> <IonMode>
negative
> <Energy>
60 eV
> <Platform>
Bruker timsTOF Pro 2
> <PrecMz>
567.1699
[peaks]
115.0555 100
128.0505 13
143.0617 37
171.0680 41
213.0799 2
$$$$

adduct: [2M-H]-
neutral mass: 284.0885
formula: C12H11F3N4O
smiles: OC(Cn1nnnc1C=Cc1ccccc1)C(F)(F)F
